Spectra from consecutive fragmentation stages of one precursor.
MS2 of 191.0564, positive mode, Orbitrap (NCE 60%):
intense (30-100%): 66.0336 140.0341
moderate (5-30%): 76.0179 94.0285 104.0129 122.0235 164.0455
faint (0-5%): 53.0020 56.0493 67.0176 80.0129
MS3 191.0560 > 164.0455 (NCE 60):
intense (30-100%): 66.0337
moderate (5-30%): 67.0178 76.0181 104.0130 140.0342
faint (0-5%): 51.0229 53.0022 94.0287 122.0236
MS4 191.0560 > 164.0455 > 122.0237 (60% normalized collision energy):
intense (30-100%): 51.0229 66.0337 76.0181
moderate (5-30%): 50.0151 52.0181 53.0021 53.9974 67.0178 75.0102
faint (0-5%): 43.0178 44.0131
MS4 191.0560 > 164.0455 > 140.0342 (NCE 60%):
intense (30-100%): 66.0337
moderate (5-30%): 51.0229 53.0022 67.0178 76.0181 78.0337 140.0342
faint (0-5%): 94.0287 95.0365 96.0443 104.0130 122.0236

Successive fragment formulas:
C8H7N4O2+ -(CHN)-> C7H6N3O2+ -(CH2N2)-> C6H4NO2+
{"adduct": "[M+H]+", "formula": "C8H6N4O2", "smiles": "O=C(O)c1ccnc(-n2cncn2)c1"}
